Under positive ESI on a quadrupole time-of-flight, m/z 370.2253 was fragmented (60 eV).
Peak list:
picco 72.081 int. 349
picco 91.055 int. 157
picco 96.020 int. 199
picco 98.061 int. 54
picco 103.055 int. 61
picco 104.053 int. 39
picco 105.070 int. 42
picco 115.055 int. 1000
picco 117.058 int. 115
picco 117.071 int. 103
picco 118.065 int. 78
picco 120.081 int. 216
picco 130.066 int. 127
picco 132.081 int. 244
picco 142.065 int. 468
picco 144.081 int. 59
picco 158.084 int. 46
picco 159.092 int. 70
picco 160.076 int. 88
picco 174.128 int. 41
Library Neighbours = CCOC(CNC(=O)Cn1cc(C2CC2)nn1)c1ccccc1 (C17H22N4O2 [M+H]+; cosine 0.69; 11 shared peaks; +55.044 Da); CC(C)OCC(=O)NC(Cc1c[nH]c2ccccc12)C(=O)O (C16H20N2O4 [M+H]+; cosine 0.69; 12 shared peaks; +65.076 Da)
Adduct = [M+H]+
Formula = C20H27N5O2
Precursor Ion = C20H28N5O2+
Fragments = 142.065 C10H8N+; 132.081 C9H10N+; 120.081 C8H10N+; 115.055 C9H7+; 72.081 C4H10N+
Smiles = CC(C)(C)n1cc(C(=O)NC(Cc2ccccc2)C(=O)N2CCCC2)nn1
